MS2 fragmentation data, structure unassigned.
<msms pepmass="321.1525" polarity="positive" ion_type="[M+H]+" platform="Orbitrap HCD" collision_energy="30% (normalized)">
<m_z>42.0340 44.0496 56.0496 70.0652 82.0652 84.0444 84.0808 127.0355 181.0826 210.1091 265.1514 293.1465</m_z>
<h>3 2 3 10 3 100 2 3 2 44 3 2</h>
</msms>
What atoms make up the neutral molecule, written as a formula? C16H18F2N4O. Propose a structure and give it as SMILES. Cn1cc(C(=O)N2CCC(Cc3ccc(F)c(F)c3)CC2)nn1. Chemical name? 4-[(3,4-difluorophenyl)methyl]-1-(1-methyl-1H-1,2,3-triazole-4-carbonyl)piperidine.
